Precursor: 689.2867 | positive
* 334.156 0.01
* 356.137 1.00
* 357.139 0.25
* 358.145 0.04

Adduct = [2M+Na]+
Formula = C20H19N3O2
Instrument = Bruker timsTOF Pro 2
Collision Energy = 40 eV
Ccs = 247.7
